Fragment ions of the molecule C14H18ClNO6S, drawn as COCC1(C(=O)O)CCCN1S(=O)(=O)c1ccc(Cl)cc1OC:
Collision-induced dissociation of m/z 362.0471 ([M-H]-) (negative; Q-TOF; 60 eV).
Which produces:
+++ (above 30% of base peak): 63.9637 [O2S-] / 111.0006 [C6H4Cl-] / 140.9985 / 141.9845
++ (5-30%): 111.0076 [C5H3O3-] / 141.0098 [C7H6ClO-] / 174.9649 / 187.9563 [C6H3ClNO2S-]
